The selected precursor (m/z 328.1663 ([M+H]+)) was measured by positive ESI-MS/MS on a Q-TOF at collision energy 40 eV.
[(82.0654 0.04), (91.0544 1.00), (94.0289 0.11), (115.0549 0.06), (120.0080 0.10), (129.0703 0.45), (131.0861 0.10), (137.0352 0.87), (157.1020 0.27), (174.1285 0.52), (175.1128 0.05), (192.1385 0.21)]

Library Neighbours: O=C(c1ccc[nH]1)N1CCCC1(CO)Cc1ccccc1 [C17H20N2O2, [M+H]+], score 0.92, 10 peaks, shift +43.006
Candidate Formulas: C15H22FN3O4 (-1.3 ppm), C18H21N3O3 (+2.2 ppm), C16H23F2N3S (+2.9 ppm), C12H22N7O2P (+5.4 ppm); 36 CHNOPSFCl formulas within 10 ppm
Formula: C18H21N3O3
Fragments: 192.1385 C12H18NO+; 174.1285 C12H16N+; 157.1020 C12H13+; 137.0352 C6H5N2O2+; 129.0703 C10H9+; 120.0080 C6H2NO2+; 94.0289 C5H4NO+; 91.0544 C7H7+
Smiles: NC(=O)c1c[nH]c(C(=O)N2CCCC2(CO)Cc2ccccc2)c1
Name: 5-[2-benzyl-2-(hydroxymethyl)pyrrolidine-1-carbonyl]-1H-pyrrole-3-carboxamide
